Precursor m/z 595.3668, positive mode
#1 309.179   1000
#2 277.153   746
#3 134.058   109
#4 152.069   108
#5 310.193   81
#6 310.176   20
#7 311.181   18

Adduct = [2M+Na]+
Formula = C14H26N2O4
Smiles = CCC(CC)(CNC(=O)N1CCC(C)(C(=O)O)C1)OC
Instrument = Bruker timsTOF Pro 2
Collision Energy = 60 eV
Ccs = 226.5
